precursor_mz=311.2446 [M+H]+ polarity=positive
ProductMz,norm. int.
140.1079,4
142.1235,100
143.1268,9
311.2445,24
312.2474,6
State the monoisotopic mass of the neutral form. 310.2369
Molecular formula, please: C16H30N4O2
Assign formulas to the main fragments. 142.1235 C8H16NO+; 140.1079 C8H14NO+
Which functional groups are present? alcohol, tertiary amine, piperidine
SMILES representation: CN(Cc1noc(C(C)(C)C)n1)CC1CCN(CCO)CC1
MS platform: Bruker timsTOF Pro 2
Which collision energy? 20 eV
CCS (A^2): 173.8
